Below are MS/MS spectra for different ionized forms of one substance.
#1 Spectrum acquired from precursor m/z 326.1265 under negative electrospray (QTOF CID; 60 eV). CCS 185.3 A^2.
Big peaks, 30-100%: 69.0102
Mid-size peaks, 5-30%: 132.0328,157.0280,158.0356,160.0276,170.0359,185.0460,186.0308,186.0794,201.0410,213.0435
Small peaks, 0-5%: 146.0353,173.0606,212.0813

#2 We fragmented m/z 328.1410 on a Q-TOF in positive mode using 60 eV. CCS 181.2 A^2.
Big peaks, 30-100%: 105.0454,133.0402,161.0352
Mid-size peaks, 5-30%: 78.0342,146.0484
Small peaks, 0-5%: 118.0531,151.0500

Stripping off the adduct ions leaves 327.1338 from 326.1265 as [M-H]-, 327.1337 from 328.1410 as [M+H]+.
Q: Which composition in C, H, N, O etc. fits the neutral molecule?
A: C16H17N5O3
Q: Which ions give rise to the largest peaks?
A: from the [M-H]- precursor, 212.0813 C12H10N3O-, 186.0308 C9H4N3O2-, 170.0359 C9H4N3O-, 158.0356 C8H4N3O-, 69.0102 C2HN2O-
Q: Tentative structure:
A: CN(Cc1ncon1)C(=O)c1ccc2c(c1)[nH]c(=O)n2CC1CC1
